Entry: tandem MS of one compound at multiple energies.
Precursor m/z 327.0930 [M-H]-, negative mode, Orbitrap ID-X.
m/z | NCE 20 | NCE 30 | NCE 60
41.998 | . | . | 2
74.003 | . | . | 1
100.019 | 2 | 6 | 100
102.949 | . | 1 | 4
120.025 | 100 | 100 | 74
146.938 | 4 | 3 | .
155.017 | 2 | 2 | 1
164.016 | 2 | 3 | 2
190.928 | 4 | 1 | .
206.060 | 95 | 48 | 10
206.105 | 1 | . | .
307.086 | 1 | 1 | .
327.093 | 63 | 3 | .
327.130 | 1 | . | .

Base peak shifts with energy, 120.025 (C7H3FN-) first, then 100.019 (C7H2N-) at the top of the ramp.
1. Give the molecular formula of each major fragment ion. 206.060 C14H8NO-, 120.025 C7H3FN-, 100.019 C7H2N-
2. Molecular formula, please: C21H13FN2O
3. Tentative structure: N#Cc1ccc(C(=O)Nc2ccc3c(c2)Cc2ccccc2-3)c(F)c1
